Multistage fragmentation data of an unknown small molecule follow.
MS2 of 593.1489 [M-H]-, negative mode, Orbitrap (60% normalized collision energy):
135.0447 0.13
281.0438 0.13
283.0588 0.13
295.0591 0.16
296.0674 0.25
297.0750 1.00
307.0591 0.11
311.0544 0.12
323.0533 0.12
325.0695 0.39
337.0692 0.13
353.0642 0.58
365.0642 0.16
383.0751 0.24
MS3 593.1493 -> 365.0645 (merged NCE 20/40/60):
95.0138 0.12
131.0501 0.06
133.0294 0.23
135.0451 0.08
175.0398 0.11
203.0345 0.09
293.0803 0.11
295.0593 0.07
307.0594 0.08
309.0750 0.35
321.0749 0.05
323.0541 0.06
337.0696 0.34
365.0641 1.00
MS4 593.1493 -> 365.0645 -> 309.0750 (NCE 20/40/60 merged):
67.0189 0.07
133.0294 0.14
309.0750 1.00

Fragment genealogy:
C27H29O15- -(C7H16O8)-> C20H13O7- -(C2O2)-> C18H13O5-
1. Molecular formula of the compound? C27H30O15
2. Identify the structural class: Isoflavonoid C-glycosides
3. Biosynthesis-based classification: Shikimates and Phenylpropanoids / Isoflavonoids / Isoflavones
4. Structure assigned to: Paniculatin
5. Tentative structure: O1C(CO)C(O)C(O)C(O)C1c1c(O)c(C2OC(CO)C(O)C(O)C2O)c(O)c2c(=O)c(-c3ccc(O)cc3)coc12
